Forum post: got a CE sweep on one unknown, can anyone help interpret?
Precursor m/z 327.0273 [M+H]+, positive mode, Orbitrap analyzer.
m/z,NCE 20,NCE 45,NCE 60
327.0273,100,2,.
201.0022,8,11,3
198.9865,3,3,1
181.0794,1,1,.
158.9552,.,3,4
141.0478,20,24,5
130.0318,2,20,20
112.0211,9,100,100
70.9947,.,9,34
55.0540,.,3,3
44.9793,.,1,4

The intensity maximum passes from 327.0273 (C12H16BrN4S+) at low energy to 112.0211 (C5H6NS+) at high energy.
FORMULA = C12H15BrN4S
SMILES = Cc1nc(CN2CC(Cn3cc(Br)cn3)C2)cs1
